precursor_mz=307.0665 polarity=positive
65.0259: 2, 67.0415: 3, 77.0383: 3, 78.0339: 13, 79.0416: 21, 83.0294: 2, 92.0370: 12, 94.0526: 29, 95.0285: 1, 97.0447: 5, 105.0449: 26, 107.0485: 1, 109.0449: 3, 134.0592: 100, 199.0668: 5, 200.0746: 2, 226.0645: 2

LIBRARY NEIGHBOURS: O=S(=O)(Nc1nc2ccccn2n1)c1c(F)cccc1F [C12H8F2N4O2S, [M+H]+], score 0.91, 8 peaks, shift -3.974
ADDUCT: [M+H]+
FORMULA: C13H11FN4O2S
PRECURSOR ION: C13H12FN4O2S+
DIAGNOSTIC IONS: 109.0449 = fluorobenzyl; 77.0383 = phenyl
SMILES: Cc1cc(F)cc(S(=O)(=O)Nc2nc3ccccn3n2)c1
INSTRUMENT: Bruker timsTOF Pro 2
COLLISION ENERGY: 60 eV
CCS: 167.5
